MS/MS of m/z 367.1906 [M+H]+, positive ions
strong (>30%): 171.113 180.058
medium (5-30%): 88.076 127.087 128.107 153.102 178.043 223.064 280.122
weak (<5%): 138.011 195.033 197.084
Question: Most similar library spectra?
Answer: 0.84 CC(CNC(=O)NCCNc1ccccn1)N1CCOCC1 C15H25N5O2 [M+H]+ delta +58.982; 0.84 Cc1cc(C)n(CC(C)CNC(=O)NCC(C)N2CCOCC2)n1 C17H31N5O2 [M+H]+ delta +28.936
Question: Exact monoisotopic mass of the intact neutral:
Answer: 366.1823
Question: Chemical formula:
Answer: C18H27ClN4O2
Question: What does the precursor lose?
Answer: C4H9NO (morpholine) to 280.122
Question: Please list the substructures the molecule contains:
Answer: tertiary amine, aniline nitrogen, urea, benzene ring, morpholine, pyrrolidine, aryl chloride
Question: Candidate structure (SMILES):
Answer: CC(CNC(=O)NC1CCN(c2ccc(Cl)cc2)C1)N1CCOCC1
Question: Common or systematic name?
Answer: 3-[1-(4-chlorophenyl)pyrrolidin-3-yl]-1-[2-(morpholin-4-yl)propyl]urea
Question: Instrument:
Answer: Bruker timsTOF Pro 2
Question: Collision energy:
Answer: 40 eV
Question: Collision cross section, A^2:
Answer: 190.5
